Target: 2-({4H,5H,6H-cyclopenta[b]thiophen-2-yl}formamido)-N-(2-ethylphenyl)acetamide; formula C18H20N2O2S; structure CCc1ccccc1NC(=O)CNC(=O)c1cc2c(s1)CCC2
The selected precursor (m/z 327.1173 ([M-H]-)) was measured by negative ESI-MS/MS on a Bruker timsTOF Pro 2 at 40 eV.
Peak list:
+ [<5%]: 134.007 [C7H4NS-]. ++ [5-30%]: 120.082 [C8H10N-] 121.012 [C7H5S-] 135.028 [C8H7S-] 175.087 [C10H11N2O-] 206.027 [C10H8NO2S-]. +++ [>30%]: 123.028 [C7H7S-] 203.083 [C11H11N2O2-].
